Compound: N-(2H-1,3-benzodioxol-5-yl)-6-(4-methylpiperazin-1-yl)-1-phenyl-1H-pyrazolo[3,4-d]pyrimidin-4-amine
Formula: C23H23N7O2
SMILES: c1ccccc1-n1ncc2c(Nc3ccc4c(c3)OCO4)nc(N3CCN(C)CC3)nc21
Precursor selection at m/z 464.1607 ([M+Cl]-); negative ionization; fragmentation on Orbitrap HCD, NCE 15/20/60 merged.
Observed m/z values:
399.1810   24 C22H21N7O-
400.1855   19
428.1831   100 C23H22N7O2-
